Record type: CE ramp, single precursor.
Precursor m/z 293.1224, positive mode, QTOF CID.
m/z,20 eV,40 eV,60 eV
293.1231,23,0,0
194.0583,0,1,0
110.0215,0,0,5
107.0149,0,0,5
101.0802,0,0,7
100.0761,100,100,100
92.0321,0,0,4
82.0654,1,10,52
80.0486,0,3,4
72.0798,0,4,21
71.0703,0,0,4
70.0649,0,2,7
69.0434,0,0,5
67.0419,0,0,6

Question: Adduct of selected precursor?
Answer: [M+H]+
Question: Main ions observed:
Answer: 100.0761 C5H10NO+, 82.0654 C5H8N+, 72.0798 C4H10N+
Question: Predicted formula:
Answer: C11H15F3N4O2
Question: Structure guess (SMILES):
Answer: CC1OCCNC1C(=O)Nc1cnn(CC(F)(F)F)c1
